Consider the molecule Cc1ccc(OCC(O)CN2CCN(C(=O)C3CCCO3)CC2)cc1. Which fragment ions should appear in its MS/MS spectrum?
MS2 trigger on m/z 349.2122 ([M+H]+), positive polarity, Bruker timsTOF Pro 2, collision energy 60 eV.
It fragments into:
# mass/charge, RelativeIntensity (%), label
119.087, 18, C9H11+
100.076, 17, C5H10NO+
99.093, 50, C5H11N2+
98.061, 24, C5H8NO+
97.077, 18, C5H9N2+
91.055, 50, C7H7+
71.050, 100, C4H7O+
70.065, 21, C4H8N+
